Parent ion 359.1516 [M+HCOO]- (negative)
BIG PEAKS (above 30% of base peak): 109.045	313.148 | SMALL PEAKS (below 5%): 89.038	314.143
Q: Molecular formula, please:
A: C17H19FN4O
Q: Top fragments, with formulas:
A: 313.148 C17H18FN4O-; 109.045 C7H6F-; 89.038 C7H5-
Q: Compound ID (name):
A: 2-(3-fluorophenyl)-N-[1-(pyridazin-3-yl)piperidin-3-yl]acetamide
Q: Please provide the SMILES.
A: O=C(Cc1cccc(F)c1)NC1CCCN(c2cccnn2)C1
Q: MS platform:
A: Bruker timsTOF Pro 2
Q: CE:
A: stepped 20/40/60 eV
Q: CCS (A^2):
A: 187.7
